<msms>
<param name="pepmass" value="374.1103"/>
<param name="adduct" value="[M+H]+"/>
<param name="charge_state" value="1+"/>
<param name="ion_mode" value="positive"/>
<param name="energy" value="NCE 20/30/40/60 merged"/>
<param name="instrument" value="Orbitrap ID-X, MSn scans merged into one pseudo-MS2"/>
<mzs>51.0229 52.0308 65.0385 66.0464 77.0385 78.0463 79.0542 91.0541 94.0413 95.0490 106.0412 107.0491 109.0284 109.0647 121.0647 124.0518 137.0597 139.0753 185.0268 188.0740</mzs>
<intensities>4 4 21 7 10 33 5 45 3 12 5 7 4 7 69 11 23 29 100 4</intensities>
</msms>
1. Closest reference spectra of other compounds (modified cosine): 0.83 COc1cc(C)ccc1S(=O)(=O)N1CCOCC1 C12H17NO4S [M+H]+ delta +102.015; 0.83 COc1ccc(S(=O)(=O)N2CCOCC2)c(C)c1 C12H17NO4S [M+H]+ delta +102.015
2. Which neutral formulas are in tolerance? C22H13F2N3O (+1.0 ppm), C9H20F4N3O6P (+1.2 ppm), C14H20N3O7P (-2.3 ppm), C16H23NO5S2 (+3.4 ppm), C14H17F6N3S (-4.6 ppm); 60 CHNOPSFCl formulas within 5 ppm
3. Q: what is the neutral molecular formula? C16H23NO5S2
4. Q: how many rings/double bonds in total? 6
5. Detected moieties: sulfone, methoxy, sulfonamide, benzene ring, piperidine
6. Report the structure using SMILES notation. C1CC2(CCCN(S(=O)(=O)c3ccc(OC)cc3C)C2)CS1(=O)=O
